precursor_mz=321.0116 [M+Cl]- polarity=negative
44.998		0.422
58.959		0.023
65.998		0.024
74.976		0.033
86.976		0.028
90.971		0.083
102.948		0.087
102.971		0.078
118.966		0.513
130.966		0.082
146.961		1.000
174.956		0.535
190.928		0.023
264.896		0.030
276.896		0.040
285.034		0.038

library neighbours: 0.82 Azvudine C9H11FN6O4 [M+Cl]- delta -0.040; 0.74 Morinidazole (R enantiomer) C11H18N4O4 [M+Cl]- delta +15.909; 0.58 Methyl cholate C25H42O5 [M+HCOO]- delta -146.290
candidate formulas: C8H16Cl2N4OS (0.0 ppm), C8H9F3N2O6 (+3.2 ppm), C14H10N2O3S (+3.4 ppm), C12H12F2N2S2 (+4.2 ppm); 23 CHNOPSFCl formulas within 5 ppm
formula: C14H10N2O3S
class: Organoheterocyclic compounds > Indoles and derivatives > Indolecarboxylic acids and derivatives
smiles: C(=O)(c1nc(C(=O)OC)cs1)c1c[nH]c2ccccc12
instrument: Orbitrap ID-X, MSn scans merged into one pseudo-MS2
collision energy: merged NCE 15/20/40/60
